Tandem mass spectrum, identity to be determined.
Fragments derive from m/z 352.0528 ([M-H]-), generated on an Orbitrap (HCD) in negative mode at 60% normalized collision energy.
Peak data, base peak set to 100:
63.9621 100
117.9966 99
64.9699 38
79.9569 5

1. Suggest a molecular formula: C15H16ClN3O3S
2. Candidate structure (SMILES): Cc1ccc(Cl)cc1NC(=O)c1c2c(nn1C)CCS(=O)(=O)C2
